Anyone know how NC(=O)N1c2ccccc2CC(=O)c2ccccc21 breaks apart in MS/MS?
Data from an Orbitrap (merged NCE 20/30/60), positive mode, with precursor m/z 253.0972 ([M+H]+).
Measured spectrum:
101.095:5 152.062:4[C12H8+] 153.021:5 165.070:5[C13H9+] 167.073:12[C12H9N+] 170.048:9 177.102:4 178.065:3[C13H8N+] 179.073:9[C13H9N+] 180.081:100[C13H10N+] 182.096:9[C13H12N+] 208.076:74[C14H10NO+] 210.091:19[C14H12NO+] 236.070:69[C15H10NO2+] 253.097:11[C15H13N2O2+]
